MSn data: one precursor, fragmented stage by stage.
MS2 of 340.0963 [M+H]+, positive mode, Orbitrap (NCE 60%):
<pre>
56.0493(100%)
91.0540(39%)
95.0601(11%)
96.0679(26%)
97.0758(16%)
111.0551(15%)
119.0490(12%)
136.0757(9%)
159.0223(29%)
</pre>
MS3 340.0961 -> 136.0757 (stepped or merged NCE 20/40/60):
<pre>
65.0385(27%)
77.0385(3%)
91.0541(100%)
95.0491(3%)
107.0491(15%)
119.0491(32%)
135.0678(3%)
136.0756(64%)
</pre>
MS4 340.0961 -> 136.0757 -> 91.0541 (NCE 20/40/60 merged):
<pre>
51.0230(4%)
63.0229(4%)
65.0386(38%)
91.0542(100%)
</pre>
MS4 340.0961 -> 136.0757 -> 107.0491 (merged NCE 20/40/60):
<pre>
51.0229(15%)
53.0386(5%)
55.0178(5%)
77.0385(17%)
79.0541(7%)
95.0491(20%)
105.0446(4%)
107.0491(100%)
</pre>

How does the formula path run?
C14H18N3O5S+ -(C6H8N2O4S)-> C8H10NO+ -(CH3NO)-> C7H7+
C14H18N3O5S+ -(C6H8N2O4S)-> C8H10NO+ -(CH3N)-> C7H7O+
Determine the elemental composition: C14H17N3O5S. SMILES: Cc1c(S(=O)(=O)NC(Cc2ccc(O)cc2)C(=O)O)cnn1C.
